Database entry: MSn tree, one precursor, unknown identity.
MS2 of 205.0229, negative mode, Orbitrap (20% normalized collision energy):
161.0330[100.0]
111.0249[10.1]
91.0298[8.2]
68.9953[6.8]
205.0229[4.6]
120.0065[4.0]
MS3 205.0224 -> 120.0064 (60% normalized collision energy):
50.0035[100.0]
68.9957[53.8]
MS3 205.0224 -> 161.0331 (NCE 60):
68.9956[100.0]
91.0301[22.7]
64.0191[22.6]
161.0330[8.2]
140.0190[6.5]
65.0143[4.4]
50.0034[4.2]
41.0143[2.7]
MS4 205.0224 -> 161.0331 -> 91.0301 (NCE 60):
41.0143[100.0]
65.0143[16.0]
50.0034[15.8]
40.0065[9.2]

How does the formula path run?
C7H4F3N2O2- -(CO2)-> C6H4F3N2- -(CHF3)-> C5H3N2-
- What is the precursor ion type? [M-H]-
- Formula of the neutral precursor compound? C7H5F3N2O2
- Structure, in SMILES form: Cc1cc(C(=O)O)nc(C(F)(F)F)n1
